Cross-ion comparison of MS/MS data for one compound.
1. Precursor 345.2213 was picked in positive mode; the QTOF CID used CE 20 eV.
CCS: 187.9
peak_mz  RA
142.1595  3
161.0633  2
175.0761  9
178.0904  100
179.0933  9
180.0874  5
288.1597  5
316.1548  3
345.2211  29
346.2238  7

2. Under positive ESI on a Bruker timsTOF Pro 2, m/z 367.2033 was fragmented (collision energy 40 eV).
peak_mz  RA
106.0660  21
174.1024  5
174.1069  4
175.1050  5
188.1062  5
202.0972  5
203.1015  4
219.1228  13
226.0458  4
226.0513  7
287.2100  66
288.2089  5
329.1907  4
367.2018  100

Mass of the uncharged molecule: 344.2140 from 345.2213 as [M+H]+, 344.2141 from 367.2033 as [M+Na]+.
{"formula": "C17H32N2O3S", "fragments": "from the [M+H]+ precursor, 178.0904 C7H16NO2S+", "smiles": "CCC1CCCCC1CNC(=O)NC1CCC(S(C)(=O)=O)CC1"}
